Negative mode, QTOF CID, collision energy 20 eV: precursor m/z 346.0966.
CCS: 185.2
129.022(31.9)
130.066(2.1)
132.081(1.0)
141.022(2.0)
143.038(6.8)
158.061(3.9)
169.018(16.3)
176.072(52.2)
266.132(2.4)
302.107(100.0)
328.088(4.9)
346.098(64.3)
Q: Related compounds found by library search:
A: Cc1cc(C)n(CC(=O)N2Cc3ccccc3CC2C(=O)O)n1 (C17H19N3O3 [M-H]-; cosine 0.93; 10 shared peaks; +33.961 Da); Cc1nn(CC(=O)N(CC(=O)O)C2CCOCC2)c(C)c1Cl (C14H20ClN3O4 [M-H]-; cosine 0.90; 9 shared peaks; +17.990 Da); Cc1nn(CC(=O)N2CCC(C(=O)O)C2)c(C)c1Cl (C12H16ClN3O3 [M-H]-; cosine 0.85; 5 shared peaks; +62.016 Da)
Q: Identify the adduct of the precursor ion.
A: [M-H]-
Q: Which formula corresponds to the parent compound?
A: C17H18ClN3O3
Q: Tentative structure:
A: Cc1nn(CC(=O)N2Cc3ccccc3CC2C(=O)O)c(C)c1Cl
